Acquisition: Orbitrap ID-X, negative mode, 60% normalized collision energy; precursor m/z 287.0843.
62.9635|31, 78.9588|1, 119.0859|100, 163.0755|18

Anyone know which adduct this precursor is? [M-H]-. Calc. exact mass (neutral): 288.0915. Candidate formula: C16H17O3P. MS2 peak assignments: 62.9635 O2P-. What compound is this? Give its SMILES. c1(C)cc(C)cc(C)c1C(=O)P(=O)(O)c1ccccc1.
